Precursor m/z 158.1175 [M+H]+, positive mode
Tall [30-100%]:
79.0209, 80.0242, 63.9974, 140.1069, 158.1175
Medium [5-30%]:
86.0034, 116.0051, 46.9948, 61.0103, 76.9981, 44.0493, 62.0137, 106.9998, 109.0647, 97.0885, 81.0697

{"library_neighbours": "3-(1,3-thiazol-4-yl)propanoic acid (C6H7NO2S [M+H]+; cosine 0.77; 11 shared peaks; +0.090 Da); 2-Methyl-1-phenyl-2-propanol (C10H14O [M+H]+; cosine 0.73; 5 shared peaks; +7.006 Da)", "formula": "C8H15NO2", "fragments": "140.1069 C8H14NO+; 109.0647 C7H9O+; 44.0493 C2H6N+", "groups": "carboxylic acid, tertiary amine, pyrrolidine", "smiles": "CN1CCCC1CCC(=O)O", "name": "3-(1-methylpyrrolidin-2-yl)propanoic acid", "instrument": "Orbitrap ID-X, MSn scans merged into one pseudo-MS2", "collision_energy": "stepped or merged NCE 20/30/40/45/60"}
